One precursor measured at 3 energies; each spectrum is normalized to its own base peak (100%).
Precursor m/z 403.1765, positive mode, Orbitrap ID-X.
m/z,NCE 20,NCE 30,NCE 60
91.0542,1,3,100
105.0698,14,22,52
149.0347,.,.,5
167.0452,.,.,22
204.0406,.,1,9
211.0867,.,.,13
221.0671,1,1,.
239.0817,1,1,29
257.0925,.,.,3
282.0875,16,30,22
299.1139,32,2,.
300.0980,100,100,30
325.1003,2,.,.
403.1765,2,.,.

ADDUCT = [M+H]+
FRAGMENTS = 282.0875 C15H12N3O3+, 239.0817 C14H11N2O2+, 105.0698 C8H9+, 91.0542 C7H7+
FORMULA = C23H22N4O3
SMILES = CC(NC(=O)c1cn(C)c2c(=O)n(Cc3ccccc3)c(=O)[nH]c12)c1ccccc1
